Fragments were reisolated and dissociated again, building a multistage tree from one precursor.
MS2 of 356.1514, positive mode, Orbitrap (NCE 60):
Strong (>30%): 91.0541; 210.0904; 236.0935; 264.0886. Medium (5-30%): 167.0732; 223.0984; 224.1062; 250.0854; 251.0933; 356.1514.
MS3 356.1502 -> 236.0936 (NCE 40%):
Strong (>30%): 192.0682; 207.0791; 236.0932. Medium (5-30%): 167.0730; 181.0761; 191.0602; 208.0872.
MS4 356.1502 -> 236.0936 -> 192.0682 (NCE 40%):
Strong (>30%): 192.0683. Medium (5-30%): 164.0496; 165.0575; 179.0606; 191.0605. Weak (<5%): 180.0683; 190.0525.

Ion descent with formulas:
C21H18N5O+ -(C8H8O)-> C13H10N5+ -(H2N3)-> C13H8N2+
1. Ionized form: [M+H]+
2. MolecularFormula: C21H17N5O
3. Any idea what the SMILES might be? O=C1Nc2cc3[nH]nc(-c4ccncc4)c3cc2CN1Cc1ccccc1
